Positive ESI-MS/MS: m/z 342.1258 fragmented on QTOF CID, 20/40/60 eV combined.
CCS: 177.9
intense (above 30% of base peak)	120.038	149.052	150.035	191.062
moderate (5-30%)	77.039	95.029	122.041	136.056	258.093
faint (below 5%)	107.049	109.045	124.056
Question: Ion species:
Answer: [M+H]+
Question: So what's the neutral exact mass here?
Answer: 341.1176
Question: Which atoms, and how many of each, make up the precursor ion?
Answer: C18H17FN3O3+
Question: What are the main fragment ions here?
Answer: 191.062 C10H8FN2O+; 150.035 C8H5FNO+; 149.052 C8H6FN2+
Question: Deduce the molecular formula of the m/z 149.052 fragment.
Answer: C8H6FN2+
Question: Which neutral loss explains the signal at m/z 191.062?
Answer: C8H9NO2
Question: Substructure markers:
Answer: 109.045 = fluorobenzyl, 77.039 = phenyl
Question: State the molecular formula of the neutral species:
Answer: C18H16FN3O3
Question: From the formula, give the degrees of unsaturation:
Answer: 12
Question: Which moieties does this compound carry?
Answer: amide; benzene ring; aryl fluoride
Question: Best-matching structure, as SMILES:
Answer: c1cccc(OCC(=O)NC(c2noc(C)n2)c2ccccc2F)c1
Question: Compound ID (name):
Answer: N-[(2-fluorophenyl)(5-methyl-1,2,4-oxadiazol-3-yl)methyl]-2-phenoxyacetamide
